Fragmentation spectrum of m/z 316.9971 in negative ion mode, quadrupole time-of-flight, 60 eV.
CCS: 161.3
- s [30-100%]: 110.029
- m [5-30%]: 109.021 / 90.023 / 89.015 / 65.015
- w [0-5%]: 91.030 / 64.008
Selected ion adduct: [M-H]-
Top-ranked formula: C12H9ClF2N2O2S
SMILES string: O=S(=O)(Cc1ccc(F)c(Cl)c1)Nc1ccncc1F
